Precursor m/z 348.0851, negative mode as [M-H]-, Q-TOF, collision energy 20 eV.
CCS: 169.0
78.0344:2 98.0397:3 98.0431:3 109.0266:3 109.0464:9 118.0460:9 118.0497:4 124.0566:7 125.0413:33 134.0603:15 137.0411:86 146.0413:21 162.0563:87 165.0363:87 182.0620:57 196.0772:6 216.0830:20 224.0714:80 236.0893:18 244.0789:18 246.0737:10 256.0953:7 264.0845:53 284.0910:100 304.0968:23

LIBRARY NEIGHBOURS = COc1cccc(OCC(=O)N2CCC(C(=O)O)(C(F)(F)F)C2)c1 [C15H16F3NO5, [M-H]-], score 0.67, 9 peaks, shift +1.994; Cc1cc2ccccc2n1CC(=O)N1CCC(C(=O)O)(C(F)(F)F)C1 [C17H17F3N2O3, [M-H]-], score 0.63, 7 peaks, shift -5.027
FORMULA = C15H15F4NO4
RDBE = 7
SMILES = Cc1ccc(F)c(OCC(=O)N2CCC(C(=O)O)(C(F)(F)F)C2)c1
